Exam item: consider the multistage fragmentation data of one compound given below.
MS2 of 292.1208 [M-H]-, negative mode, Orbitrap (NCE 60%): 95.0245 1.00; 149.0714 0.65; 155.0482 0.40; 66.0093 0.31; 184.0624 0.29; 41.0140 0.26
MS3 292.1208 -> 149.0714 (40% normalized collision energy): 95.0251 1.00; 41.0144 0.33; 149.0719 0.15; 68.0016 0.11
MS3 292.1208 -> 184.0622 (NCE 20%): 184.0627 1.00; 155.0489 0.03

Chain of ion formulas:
C16H14N5O- -(C8H5N3)-> C8H9N2O-
C16H14N5O- -(C7H8O)-> C9H6N5-
Suggest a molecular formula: C16H15N5O
Propose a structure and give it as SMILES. C1CC12CC(c1nc(-c3n[nH]nc3-c3ccccc3)no1)C2
